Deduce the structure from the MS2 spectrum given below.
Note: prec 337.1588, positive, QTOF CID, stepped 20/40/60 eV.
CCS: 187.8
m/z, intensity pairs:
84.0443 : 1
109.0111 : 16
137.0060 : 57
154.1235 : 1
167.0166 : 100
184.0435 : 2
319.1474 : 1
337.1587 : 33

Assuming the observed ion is [M+H]+, M is 337.1588 - 1.0073 = 336.1515 Da.
Mass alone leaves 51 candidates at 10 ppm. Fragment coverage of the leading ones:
C15H18F2N6O +1.5 ppm, 59%
C17H24N2O3S +2.3 ppm, 100%
C18H17FN6 +4.9 ppm, 57%
C11H25N6O2PS +5.3 ppm, 100%
C10H21FN8O2S +6.8 ppm, 100%
Candidate C17H24N2O3S preferred (+2.3 ppm, RDBE 7); candidates such as C11H25N6O2PS achieve the same coverage only with more heteroatom kinds.
Going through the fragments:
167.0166 C8H7O2S+, loss of C9H18N2O
137.0060 C7H5OS+, loss of C10H20N2O2
109.0111 C6H5S+, loss of C11H20N2O3
The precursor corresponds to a C17H24N2O3S species with structure CC(C)(C)C1NC(=O)CCC1NC(=O)c1cc2c(s1)CCOC2.
